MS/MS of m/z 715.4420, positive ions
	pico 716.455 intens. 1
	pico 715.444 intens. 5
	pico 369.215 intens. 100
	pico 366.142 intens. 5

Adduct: [2M+Na]+
Formula: C20H30N2O3
Precursor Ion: C40H60N4NaO6+
Fragments: 369.215 C20H30N2NaO3+
Instrument: Bruker timsTOF Pro 2
Collision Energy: 20 eV
Ccs: 269.2
